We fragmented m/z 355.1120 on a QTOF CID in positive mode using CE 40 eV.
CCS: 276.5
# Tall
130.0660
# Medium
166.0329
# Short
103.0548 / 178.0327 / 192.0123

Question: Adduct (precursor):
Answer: [M+H]+
Question: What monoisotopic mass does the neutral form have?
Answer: 354.1038
Question: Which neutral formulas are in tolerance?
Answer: C16H19FN2O4S (-0.7 ppm), C19H18N2O3S (+2.6 ppm), C13H20F2N2O5S (-3.9 ppm), C15H22F3O2PS (+4.8 ppm), C11H16F6N2O4 (+9.3 ppm); 108 CHNOPSFCl formulas within 10 ppm
Question: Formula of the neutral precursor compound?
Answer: C19H18N2O3S
Question: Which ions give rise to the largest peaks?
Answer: 166.0329 C8H8NOS+, 130.0660 C9H8N+
Question: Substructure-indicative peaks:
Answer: 130.0660 = indolylmethyl (quinolinium)
Question: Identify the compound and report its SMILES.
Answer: COC(=O)c1c(NC(=O)Cc2c[nH]c3ccccc23)sc2c1CCC2
